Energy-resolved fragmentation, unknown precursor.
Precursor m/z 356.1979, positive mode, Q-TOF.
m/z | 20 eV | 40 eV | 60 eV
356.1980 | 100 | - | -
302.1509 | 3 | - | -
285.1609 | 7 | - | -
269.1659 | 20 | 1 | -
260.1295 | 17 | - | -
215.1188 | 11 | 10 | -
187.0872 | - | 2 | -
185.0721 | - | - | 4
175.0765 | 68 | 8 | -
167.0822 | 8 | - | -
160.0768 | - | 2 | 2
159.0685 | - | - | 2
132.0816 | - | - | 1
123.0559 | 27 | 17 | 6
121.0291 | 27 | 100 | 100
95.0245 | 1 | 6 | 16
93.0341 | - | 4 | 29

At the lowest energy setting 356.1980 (C20H26N3O3+) is the base peak; at the highest, 121.0291 (C7H5O2+) is.
- What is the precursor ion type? [M+H]+
- Product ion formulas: 260.1295 C15H18NO3+; 175.0765 C11H11O2+; 123.0559 C6H7N2O+; 121.0291 C7H5O2+; 95.0245 C4H3N2O+; 93.0341 C6H5O+
- What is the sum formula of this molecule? C20H25N3O3
- State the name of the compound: 4-[4-(cyclopropylmethoxy)benzoyl]-2-(1-ethyl-1H-pyrazol-4-yl)morpholine
- Tentative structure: CCn1cc(C2CN(C(=O)c3ccc(OCC4CC4)cc3)CCO2)cn1
